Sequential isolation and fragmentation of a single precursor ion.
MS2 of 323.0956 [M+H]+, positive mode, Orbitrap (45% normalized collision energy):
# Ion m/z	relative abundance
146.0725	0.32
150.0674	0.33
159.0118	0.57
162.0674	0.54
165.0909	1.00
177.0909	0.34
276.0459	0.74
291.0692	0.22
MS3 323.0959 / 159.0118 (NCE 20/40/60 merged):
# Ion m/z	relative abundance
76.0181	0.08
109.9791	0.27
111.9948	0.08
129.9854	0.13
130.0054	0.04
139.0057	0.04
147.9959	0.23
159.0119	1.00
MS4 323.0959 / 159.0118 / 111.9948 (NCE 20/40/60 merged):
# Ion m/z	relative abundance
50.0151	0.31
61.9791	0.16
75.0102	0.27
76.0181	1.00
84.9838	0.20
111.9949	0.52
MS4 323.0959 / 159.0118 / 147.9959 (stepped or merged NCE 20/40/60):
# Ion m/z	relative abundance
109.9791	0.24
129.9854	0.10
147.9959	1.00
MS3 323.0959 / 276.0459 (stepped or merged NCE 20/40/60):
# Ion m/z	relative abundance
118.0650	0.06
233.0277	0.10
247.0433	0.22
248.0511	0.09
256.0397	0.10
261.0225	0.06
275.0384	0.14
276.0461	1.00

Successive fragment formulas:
C16H17ClFN2O2+, minus C10H12O2 gives C6H5ClFN2+, minus CH2FN gives C5H3ClN+
C16H17ClFN2O2+, minus C2H7O gives C14H10ClFN2O+
Q: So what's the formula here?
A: C16H16ClFN2O2
Q: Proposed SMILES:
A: COc1cc2c(cc1OC)CN(c1ncc(Cl)cc1F)CC2
